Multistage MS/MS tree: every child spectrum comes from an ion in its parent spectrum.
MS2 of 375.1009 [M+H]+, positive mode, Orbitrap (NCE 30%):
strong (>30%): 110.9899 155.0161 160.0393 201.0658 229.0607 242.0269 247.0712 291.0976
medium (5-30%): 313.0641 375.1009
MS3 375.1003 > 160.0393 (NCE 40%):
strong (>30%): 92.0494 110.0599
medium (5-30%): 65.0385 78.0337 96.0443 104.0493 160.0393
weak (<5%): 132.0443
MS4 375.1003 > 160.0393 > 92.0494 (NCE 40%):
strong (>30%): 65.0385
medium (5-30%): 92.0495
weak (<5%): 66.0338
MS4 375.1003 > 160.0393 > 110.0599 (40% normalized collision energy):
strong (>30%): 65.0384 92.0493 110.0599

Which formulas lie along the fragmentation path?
C18H19N2O5S+ -(C9H13NO3S)-> C9H6NO2+ -(C3O2)-> C6H6N+
Q: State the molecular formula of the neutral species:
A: C18H18N2O5S
Q: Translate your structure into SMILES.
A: O=C(C1=C(O)C(=O)N(CCOCCO)C1c1ccccn1)c1cccs1
Q: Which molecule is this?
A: 4-hydroxy-1-[2-(2-hydroxyethoxy)ethyl]-2-pyridin-2-yl-3-(thiophene-2-carbonyl)-2H-pyrrol-5-one
